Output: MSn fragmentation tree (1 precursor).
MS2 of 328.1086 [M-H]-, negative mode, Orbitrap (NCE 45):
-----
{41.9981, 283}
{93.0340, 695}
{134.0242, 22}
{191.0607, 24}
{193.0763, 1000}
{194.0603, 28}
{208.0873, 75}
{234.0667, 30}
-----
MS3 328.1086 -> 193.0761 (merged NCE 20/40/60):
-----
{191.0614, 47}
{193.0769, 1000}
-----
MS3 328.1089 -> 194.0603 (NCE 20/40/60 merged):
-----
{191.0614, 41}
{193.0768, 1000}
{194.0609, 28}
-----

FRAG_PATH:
C20H14N3O2- -(C7H5NO2)-> C13H9N2-
{"formula": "C20H15N3O2", "name": "N'-(acridin-9-yl)-4-hydroxybenzohydrazide", "smiles": "O=C(NNc1c2ccccc2nc2ccccc12)c1ccc(O)cc1"}
